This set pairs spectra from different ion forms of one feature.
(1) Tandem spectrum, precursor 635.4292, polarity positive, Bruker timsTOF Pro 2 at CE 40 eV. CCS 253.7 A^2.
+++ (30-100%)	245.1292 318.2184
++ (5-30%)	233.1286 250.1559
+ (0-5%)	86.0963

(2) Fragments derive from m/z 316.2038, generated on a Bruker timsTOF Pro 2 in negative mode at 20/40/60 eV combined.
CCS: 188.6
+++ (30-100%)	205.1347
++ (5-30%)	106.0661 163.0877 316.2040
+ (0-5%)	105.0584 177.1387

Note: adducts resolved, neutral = 317.2110 from 635.4292 as [2M+H]+; 317.2111 from 316.2038 as [M-H]-.
Q: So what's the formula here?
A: C18H27N3O2
Q: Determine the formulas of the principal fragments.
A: from the [M-H]- precursor, 205.1347 C12H17N2O-; 177.1387 C11H17N2-; 163.0877 C9H11N2O-; 106.0661 C7H8N-
Q: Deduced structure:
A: Cc1ccc(NC(=O)NC2CCCC2)cc1C(=O)N(C)C(C)C
Q: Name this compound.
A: 5-[(cyclopentylcarbamoyl)amino]-N,2-dimethyl-N-(propan-2-yl)benzamide
